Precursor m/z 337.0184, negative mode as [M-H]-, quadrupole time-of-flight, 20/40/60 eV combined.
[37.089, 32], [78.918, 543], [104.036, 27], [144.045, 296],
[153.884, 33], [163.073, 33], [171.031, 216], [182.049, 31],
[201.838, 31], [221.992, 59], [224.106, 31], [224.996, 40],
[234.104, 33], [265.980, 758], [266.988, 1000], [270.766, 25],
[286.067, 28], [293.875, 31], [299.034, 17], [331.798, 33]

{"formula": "C14H15BrN2O3", "precursor_ion": "C14H14BrN2O3-", "fragments": "221.992 C10H9BrN-, 163.073 C10H11O2-, 78.918 Br-", "diagnostic_ions": "78.918 = bromide", "smiles": "Cc1nocc1C(=O)NC(C)(CO)c1cccc(Br)c1"}
